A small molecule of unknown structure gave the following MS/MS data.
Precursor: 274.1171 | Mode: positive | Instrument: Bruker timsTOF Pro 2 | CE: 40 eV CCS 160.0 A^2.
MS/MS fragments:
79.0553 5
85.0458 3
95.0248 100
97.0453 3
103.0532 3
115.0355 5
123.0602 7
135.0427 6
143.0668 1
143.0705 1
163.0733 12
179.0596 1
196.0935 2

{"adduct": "[M+H-H2O]+", "formula": "C12H16F3N3O2", "smiles": "N(CC1(O)CCCC(C(F)(F)F)C1)C(=O)c1cc[nH]n1"}
